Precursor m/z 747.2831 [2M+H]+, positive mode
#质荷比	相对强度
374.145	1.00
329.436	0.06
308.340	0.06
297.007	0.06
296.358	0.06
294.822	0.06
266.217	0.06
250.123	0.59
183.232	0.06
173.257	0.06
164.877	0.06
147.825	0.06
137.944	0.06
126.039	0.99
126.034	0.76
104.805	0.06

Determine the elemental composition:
C18H20FN5OS
Q: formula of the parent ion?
C36H41F2N10O2S2+
Annotate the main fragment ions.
374.145 C18H21FN5OS+
Candidate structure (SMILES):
CCCc1nc(C(=O)NCCc2ncc(C)s2)nn1-c1ccccc1F
Compound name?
1-(2-fluorophenyl)-N-[2-(5-methyl-1,3-thiazol-2-yl)ethyl]-5-propyl-1H-1,2,4-triazole-3-carboxamide
Instrument:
Bruker timsTOF Pro 2
Collision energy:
stepped 20/40/60 eV
CCS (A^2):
252.1
